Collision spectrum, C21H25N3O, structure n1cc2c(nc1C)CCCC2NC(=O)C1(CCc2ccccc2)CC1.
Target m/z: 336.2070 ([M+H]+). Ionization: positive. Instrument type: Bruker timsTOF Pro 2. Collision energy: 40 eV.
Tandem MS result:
79.055 4 C6H7+
91.055 4 C7H7+
106.066 7 C7H8N+
117.071 3 C9H9+
145.077 10 C9H9N2+
145.102 6 C11H13+
147.092 100 C9H11N2+
173.097 2 C12H13O+
